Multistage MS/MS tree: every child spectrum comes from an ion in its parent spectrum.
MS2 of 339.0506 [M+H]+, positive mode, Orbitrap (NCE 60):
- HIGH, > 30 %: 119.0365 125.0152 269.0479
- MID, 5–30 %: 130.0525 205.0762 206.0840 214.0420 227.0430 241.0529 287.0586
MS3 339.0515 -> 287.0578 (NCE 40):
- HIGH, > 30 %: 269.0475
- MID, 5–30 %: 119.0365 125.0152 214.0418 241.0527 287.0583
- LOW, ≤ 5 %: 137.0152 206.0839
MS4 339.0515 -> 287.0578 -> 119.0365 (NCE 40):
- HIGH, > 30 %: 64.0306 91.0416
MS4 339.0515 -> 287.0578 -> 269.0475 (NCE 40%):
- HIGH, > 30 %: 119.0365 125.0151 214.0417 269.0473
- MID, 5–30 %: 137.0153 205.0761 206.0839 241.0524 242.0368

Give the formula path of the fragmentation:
C16H11ClF3N2O+ -(C3O)-> C13H11ClF3N2+
1. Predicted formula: C16H10ClF3N2O
2. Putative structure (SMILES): O=C(c1nc(Cc2ccc(Cl)cc2)n2ccccc12)C(F)(F)F
